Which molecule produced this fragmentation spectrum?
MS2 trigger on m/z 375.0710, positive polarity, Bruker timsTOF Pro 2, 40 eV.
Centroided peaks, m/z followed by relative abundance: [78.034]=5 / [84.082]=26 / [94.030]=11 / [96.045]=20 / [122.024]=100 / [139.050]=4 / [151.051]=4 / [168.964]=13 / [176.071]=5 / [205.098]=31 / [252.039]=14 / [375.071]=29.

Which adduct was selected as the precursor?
[M+H]+
From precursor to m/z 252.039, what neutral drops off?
C6H5NO2
Which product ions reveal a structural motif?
84.082 = tetrahydropyridinium (piperidine type)
Neutral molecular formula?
C18H19BrN2O2
Predicted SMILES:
C(=O)(c1cc[nH]c(=O)c1)N1CCCCC1Cc1cccc(Br)c1
